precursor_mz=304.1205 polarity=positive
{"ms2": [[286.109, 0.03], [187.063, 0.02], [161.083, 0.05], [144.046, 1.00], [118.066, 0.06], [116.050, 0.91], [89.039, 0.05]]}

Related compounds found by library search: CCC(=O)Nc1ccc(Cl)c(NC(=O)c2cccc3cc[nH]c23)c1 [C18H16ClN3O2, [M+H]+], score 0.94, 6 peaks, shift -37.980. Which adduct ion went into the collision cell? [M+H]+. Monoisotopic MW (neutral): 303.1120. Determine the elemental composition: C17H13N5O. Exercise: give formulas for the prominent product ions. 161.083 C8H9N4+, 144.046 C9H6NO+, 118.066 C8H8N+, 116.050 C8H6N+. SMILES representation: O=C(Nc1cccc(-c2nnc[nH]2)c1)c1cccc2cc[nH]c12. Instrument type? Bruker timsTOF Pro 2. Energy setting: 40 eV. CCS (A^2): 179.6.
